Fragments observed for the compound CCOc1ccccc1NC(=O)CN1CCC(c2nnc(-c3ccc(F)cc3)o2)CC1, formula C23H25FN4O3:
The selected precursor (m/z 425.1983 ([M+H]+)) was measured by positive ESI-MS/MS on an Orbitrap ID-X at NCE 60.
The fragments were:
Peak m/z,intensity,label
68.0490,3,C4H6N+
96.0803,100,C6H10N+
123.0237,3,
217.0769,24,C12H10FN2O+
260.1191,14,C14H15FN3O+
